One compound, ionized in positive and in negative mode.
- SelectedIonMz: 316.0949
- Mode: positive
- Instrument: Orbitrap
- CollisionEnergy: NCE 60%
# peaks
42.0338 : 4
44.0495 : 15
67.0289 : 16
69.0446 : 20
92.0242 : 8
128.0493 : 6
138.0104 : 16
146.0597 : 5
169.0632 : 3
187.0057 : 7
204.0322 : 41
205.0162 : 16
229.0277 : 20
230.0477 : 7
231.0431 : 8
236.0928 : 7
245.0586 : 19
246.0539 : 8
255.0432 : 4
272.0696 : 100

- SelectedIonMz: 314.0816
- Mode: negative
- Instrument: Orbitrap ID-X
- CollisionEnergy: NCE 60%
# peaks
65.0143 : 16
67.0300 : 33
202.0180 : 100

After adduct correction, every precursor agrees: 315.0876 from 316.0949 as [M+H]+; 315.0889 from 314.0816 as [M-H]-.
Question: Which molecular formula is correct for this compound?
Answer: C15H14ClN5O
Question: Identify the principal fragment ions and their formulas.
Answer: from the [M-H]- precursor, 202.0180 C10H5ClN3-
Question: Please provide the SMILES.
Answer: N#Cc1c(N)nc(N2CCOCC2)nc1-c1ccc(Cl)cc1
